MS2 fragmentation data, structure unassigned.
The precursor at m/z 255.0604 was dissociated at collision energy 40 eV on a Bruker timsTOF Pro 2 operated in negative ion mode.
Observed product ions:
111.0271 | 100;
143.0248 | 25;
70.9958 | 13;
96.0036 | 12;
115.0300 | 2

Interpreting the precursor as [M-H]- gives M = 255.0604 + 1.0073, i.e. 256.0677 Da.
26 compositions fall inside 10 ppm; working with C14H12N2OS (+2.5 ppm; RDBE 10).
Sub-formulas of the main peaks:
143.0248 C8H3N2O-, loss of C6H8S
111.0271 C6H7S-, loss of C8H4N2O
96.0036 C5H4S-, loss of C9H7N2O
Proposed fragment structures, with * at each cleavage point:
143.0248 *C(=O)Nc1cccc(C#N)c1
111.0271 *c1cc(C)c(C)s1
Our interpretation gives N-(3-cyanophenyl)-4,5-dimethylthiophene-2-carboxamide (C14H12N2OS): Cc1cc(C(=O)Nc2cccc(C#N)c2)sc1C
